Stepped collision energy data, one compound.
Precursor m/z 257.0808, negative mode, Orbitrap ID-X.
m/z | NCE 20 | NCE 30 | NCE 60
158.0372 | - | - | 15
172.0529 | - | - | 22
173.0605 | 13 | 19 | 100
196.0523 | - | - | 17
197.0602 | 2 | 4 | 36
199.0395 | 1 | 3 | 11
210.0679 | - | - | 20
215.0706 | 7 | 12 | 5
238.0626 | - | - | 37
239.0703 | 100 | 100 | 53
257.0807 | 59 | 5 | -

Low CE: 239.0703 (C15H11O3-) most intense. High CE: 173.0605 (C11H9O2-) most intense.
Which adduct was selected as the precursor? [M-H]-. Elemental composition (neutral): C15H14O4. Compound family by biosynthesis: Polyketides > Naphthalenes. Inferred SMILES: CC(=O)c1c(O)cc2cccc3c2c1CC(C)(O)O3. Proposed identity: Beijinchrome D.
